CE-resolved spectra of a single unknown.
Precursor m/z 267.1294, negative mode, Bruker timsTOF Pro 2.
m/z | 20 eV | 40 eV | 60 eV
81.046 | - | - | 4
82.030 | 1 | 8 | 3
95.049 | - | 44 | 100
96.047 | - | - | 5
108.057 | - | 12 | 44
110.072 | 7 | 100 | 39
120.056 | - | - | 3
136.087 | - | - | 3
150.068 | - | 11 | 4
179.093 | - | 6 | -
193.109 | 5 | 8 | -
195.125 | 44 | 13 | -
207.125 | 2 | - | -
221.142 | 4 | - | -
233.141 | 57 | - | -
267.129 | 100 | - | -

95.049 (C6H7O-) becomes the base peak at high energy, while 267.129 (C12H19N4OS-) holds that role at low energy.
Question: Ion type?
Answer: [M-H]-
Question: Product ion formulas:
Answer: 233.141 C12H17N4O-; 195.125 C9H15N4O-; 150.068 C7H8N3O-; 110.072 C5H8N3-; 108.057 C5H6N3-; 95.049 C6H7O-
Question: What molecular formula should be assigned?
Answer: C12H20N4OS
Question: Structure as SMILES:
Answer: Cc1cc(NC(=O)CN2CCCSCC2)n(C)n1
